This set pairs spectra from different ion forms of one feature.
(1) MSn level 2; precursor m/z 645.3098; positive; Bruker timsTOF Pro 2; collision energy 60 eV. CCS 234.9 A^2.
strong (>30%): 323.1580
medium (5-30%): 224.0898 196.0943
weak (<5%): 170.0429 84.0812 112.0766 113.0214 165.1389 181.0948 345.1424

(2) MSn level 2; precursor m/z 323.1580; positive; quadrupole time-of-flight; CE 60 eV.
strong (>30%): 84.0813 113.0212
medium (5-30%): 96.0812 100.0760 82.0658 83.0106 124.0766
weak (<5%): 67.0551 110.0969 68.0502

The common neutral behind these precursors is 322.1513 from 645.3098 as [2M+H]+; 322.1507 from 323.1580 as [M+H]+.
What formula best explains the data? C14H21F3N2O3. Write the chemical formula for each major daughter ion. from the [2M+H]+ precursor, 323.1580 C14H22F3N2O3+, 224.0898 C9H13F3NO2+, 196.0943 C8H13F3NO+, 170.0429 C5H7F3NO2+, 84.0812 C5H10N+. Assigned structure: O=C(COCC(F)(F)F)N1CCCC(N2CCCCC2=O)C1.
